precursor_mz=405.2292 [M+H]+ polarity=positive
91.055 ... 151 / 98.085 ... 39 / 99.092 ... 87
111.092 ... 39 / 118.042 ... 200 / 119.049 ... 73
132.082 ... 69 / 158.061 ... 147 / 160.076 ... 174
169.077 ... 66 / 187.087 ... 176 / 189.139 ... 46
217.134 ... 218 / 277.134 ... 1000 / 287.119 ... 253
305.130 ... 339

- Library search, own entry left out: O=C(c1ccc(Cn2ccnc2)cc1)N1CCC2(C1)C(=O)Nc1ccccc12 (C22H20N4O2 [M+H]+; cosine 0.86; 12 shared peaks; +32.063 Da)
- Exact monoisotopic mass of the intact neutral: 404.2212
- Based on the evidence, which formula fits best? C24H28N4O2
- Which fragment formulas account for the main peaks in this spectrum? 305.130 C19H17N2O2+; 287.119 C19H15N2O+; 277.134 C18H17N2O+; 217.134 C13H17N2O+; 187.087 C11H11N2O+
- What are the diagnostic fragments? 91.055 = benzyl/tropylium
- Rings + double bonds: 13
- SMILES: N1(C)CCN(Cc2ccc(C(=O)N3CCC4(C3)C(=O)Nc3ccccc34)cc2)CC1
- Which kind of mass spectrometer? Bruker timsTOF Pro 2
- Which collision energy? 40 eV
- CCS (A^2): 211.8
